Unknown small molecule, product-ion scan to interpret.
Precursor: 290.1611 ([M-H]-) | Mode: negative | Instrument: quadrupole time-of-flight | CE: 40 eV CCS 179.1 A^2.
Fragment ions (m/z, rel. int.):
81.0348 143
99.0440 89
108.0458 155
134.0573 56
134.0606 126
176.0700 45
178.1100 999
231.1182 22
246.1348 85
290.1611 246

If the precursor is [M-H]-, then M = 290.1611 + 1.0073 = 291.1684 Da.
Candidates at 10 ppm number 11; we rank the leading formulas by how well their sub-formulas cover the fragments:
C14H21N5O2 -3.9 ppm, 99%
C12H20F3N5 +4.5 ppm, 90%
C11H22FN5O3 -7.9 ppm, 89%
C12H26N3O3P -9.6 ppm, 89%
The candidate C14H21N5O2 wins on explained fragment intensity; error -3.9 ppm, RDBE 7.
Here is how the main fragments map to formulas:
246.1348 C12H16N5O-, loss of C2H4O
178.1100 C8H12N5-, loss of C6H8O2
108.0458 C6H6NO-, loss of C8H14N4O
99.0440 C5H7O2-, loss of C9H13N5
81.0348 C5H5O-, loss of C9H15N5O
Substructures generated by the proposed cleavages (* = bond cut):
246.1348 *CC(C*)C(=O)Nc1cnc(N2CCNCC2)nc1
178.1100 *Nc1cnc(N2CCNCC2)nc1
99.0440 *C(=O)C1COC(*)C1
Answer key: 5-methyl-N-[2-(piperazin-1-yl)pyrimidin-5-yl]oxolane-3-carboxamide (C14H21N5O2); SMILES CC1CC(C(=O)Nc2cnc(N3CCNCC3)nc2)CO1
